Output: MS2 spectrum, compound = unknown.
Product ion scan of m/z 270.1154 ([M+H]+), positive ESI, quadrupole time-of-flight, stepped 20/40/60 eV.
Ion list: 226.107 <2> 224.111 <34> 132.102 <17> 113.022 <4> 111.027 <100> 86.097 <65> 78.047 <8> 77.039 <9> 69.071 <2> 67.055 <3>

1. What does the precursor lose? CH2O2 (formic acid (or H2O + CO)) to 224.111
2. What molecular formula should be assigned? C13H19NO3S
3. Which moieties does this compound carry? carboxylic acid, amide, thiophene
4. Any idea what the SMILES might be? CCC(C)C(NC(=O)Cc1ccc(C)s1)C(=O)O
